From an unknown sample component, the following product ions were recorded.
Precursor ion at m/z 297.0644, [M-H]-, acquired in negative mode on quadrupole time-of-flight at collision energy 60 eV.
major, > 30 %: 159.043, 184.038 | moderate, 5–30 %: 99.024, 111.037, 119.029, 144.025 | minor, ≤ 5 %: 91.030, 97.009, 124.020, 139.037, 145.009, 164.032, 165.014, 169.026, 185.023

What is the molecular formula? C14H10F4N2O. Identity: N-(3-fluoropyridin-4-yl)-2-[3-(trifluoromethyl)phenyl]acetamide. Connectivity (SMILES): O=C(Cc1cccc(C(F)(F)F)c1)Nc1ccncc1F.
